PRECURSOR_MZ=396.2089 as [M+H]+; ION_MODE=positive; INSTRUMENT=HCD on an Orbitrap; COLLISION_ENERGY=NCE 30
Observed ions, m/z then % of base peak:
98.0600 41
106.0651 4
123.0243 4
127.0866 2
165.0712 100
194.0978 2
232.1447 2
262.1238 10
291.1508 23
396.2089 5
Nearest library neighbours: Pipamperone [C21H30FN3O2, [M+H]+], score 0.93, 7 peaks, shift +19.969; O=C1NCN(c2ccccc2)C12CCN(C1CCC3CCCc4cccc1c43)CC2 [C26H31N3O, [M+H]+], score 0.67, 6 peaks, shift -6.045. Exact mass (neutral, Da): 395.2009. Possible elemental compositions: C25H30ClNO (+0.1 ppm), C18H29F4N3S (-0.5 ppm), C23H26FN3O2 (+1.8 ppm); 32 CHNOPSFCl formulas within 5 ppm. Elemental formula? C23H26FN3O2. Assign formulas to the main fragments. 291.1508 C16H20FN2O2+; 262.1238 C15H17FNO2+; 165.0712 C10H10FO+; 123.0243 C7H4FO+; 106.0651 C7H8N+; 98.0600 C5H8NO+. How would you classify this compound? Organic oxygen compounds > Organooxygen compounds > Carbonyl compounds. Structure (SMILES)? O=C(CCCN1CCC2(CC1)C(=O)NCN2c1ccccc1)c1ccc(F)cc1. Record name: spiperone.
